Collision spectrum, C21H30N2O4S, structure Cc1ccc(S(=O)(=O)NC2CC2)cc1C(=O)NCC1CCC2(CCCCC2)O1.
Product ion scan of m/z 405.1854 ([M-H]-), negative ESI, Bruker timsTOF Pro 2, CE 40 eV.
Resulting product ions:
Tall, over 30%: 120.013 [C3H6NO2S-],163.010 [C8H5NOS-],176.071 [C10H10NO2-],285.174 [C18H23NO2-],286.181 [C18H24NO2-],350.144 [C18H24NO4S-],405.185 [C21H29N2O4S-]
Medium, 5 to 30%: 63.962 [O2S-],64.970 [HO2S-],134.061 [C8H8NO-],154.010 [C7H6O2S-],155.017 [C7H7O2S-],210.059 [C10H12NO2S-],268.171 [C18H22NO-],284.167 [C18H22NO2-],327.172,358.136 [C19H22N2O3S-]
Short, up to 5%: 91.059,172.076 [C11H10NO-],311.177
